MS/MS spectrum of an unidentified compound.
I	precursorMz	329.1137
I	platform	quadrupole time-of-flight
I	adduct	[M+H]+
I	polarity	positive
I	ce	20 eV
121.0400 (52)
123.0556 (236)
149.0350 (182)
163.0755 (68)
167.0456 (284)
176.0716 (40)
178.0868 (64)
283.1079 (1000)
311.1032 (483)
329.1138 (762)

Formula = C17H16N2O5
Smiles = CC(NC(=O)c1ccc(C(=O)O)nc1)c1ccc2c(c1)OCCO2
Name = 5-{[1-(2,3-dihydro-1,4-benzodioxin-6-yl)ethyl]carbamoyl}pyridine-2-carboxylic acid
